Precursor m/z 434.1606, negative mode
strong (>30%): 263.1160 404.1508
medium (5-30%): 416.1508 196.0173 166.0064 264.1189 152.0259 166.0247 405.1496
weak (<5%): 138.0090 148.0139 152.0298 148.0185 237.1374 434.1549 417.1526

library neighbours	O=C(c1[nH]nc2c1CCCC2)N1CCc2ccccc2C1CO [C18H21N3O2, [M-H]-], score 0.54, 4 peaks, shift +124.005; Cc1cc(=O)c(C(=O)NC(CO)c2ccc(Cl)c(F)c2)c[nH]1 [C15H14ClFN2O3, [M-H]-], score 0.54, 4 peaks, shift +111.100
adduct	[M-H]-
neutral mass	435.1673
candidate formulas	C20H26ClN5O4 (+1.3 ppm), C16H27F2N7OS2 (-1.8 ppm), C19H30ClNO8 (+4.3 ppm); 166 CHNOPSFCl formulas within 10 ppm
formula	C20H26ClN5O4
fragments	416.1508 C20H23ClN5O3-, 404.1508 C19H23ClN5O3-, 196.0173 C9H7ClNO2-, 166.0064 C8H5ClNO-
neutral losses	H2O (water) to 416.1508; CH2O (formaldehyde) to 404.1508
smiles	CC1CN(C(=O)Cn2cc(NC(=O)NC(CO)c3ccc(Cl)cc3)cn2)CC(C)O1
instrument	Bruker timsTOF Pro 2
collision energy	20 eV
ccs	206.8
